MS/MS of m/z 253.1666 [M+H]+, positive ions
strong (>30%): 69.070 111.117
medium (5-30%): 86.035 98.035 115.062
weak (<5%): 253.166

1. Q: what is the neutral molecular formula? C12H20N4O2
2. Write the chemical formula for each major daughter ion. 115.062 C3H7N4O+; 111.117 C8H15+; 98.035 C3H4N3O+; 86.035 C2H4N3O+; 69.070 C5H9+
3. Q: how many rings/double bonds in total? 5
4. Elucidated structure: CC1(C(=O)NCc2nnc(N)o2)CCCCCC1
5. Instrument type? Bruker timsTOF Pro 2
6. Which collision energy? 20/40/60 eV combined
7. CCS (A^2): 162.0
